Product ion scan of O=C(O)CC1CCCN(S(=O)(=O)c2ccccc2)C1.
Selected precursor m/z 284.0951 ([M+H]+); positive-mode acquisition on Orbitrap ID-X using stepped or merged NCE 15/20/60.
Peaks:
53.0384|4 68.0491|10 77.0382|10 83.0725|6 95.0487|69 96.0804|4 97.0882|4 140.0702|8 141.0002|7 266.0845|100 284.0955|4
